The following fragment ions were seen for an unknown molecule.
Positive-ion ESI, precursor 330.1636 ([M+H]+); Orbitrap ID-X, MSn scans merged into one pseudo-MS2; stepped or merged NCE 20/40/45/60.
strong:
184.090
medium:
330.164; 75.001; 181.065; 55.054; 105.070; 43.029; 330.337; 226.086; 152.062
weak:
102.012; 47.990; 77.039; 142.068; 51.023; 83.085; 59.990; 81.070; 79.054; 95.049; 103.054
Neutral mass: 329.1562. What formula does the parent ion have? C18H24N3OS+. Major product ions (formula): 184.090 C8H14N3S+, 105.070 C8H9+, 55.054 C4H7+. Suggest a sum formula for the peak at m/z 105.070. C8H9+. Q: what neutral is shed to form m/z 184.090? C10H10O. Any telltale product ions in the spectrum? 77.039 = phenyl. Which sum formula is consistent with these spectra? C18H23N3OS. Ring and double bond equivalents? 9. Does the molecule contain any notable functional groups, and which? amide, benzene ring. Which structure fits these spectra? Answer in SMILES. CC(CC(=O)Nc1nnc(C2CCCCC2)s1)c1ccccc1. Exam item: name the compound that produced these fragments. N-(5-cyclohexyl-1,3,4-thiadiazol-2-yl)-3-phenylbutanamide.
